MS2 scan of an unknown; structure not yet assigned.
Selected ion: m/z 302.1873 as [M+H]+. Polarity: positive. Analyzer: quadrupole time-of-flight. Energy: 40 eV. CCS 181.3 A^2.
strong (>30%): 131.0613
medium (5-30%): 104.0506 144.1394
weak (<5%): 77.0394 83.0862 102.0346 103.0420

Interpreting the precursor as [M+H]+ gives M = 302.1873 - 1.0073, i.e. 301.1800 Da.
Candidate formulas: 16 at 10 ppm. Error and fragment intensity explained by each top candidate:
C8H25FN7O2P +2.9 ppm, 16%
C17H23N3O2 +3.3 ppm, 100%
C10H20FN9O +8.4 ppm, 17%
Fragment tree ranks C17H23N3O2 first (+3.3 ppm, RDBE 8).
Explained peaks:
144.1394 C8H18NO+, loss of C9H6N2O
131.0613 C8H7N2+, loss of C9H17NO2
104.0506 C7H6N+, loss of C10H18N2O2
102.0346 C7H4N+, loss of C10H20N2O2
83.0862 C6H11+, loss of C11H13N3O2
Observed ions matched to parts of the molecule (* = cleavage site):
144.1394 *N(CCO)C1CCC(C)C1
131.0613 *CNc1ccc(C#N)cc1
104.0506 *c1ccc(C#N)cc1
102.0346 *c1ccc(C#N)cc1
Result: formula C17H23N3O2, SMILES C1(C)CCC(N(CCO)C(=O)CNc2ccc(C#N)cc2)C1
